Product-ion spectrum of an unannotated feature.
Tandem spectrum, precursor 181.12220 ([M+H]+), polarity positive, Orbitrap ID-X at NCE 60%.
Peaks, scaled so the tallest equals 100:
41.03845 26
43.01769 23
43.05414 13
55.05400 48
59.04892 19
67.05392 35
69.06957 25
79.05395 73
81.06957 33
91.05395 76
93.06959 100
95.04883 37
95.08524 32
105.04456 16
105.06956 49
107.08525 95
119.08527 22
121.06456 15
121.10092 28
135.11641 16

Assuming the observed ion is [M+H]+, M is 181.12220 - 1.0073 = 180.1149 Da.
My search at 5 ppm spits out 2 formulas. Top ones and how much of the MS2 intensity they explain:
C11H16O2 -0.6 ppm, 98%
C6H17ClN4 +4.2 ppm, 3%
The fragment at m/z 93.06959 argues against C6H17ClN4, since only C11H16O2 gives a fit, namely C7H9+.
Assigned: C11H16O2; ppm error -0.6; rings + double bonds 4.
MS2 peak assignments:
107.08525 C8H11+, loss of C3H6O2
105.06956 C8H9+, loss of C3H8O2
93.06959 C7H9+, loss of C4H8O2
91.05395 C7H7+, loss of C4H10O2
79.05395 C6H7+, loss of C5H10O2
Conclusion: Dihydroactinidiolide, C11H16O2, CC1(C)CCCC2(C)OC(=O)C=C12.
How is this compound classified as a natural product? Terpenoids > Apocarotenoids > Apocarotenoids (β-)
Isolated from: Nicotiana tabacum, Vitis vinifera and 4 more
